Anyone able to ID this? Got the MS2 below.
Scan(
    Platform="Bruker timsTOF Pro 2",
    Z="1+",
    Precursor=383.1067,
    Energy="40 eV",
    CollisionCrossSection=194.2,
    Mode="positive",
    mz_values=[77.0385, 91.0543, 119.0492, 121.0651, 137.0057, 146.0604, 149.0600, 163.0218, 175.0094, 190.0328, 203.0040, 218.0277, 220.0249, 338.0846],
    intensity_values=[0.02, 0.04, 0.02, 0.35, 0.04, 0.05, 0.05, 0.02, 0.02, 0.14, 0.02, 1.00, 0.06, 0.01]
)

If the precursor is [M+H]+, then M = 383.1067 - 1.0073 = 382.0994 Da.
Formula: C20H18N2O4S, +1.8 ppm, RDBE 13 (one of 171 candidates at 10 ppm).
Assign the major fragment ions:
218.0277 C11H8NO2S+, loss of C9H11NO2
190.0328 C10H8NOS+, loss of C10H11NO3
149.0600 C9H9O2+, loss of C11H10N2O2S
146.0604 C9H8NO+, loss of C11H11NO3S
121.0651 C8H9O+, loss of C12H10N2O3S
91.0543 C7H7+, loss of C13H12N2O4S; benzyl/tropylium
Matched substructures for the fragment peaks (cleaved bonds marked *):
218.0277 *C(=O)c1csc(-c2ccccc2OC)n1
190.0328 *c1csc(-c2ccccc2OC)n1
149.0600 *C(C(=O)OC)c1ccccc1
121.0651 *C(=O)C(*)c1ccccc1
Correct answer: COC(=O)C(NC(=O)c1csc(-c2ccccc2OC)n1)c1ccccc1 with formula C20H18N2O4S
